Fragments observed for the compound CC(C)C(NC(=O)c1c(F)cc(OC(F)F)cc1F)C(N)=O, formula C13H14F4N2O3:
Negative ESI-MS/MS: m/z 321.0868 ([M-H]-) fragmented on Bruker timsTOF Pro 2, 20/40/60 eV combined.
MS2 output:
ions:
- [87.995, 3]
- [109.008, 9]
- [139.001, 3]
- [141.067, 100, "C6H9N2O2-"]
- [159.007, 12]
- [179.008, 9]
- [179.014, 32]
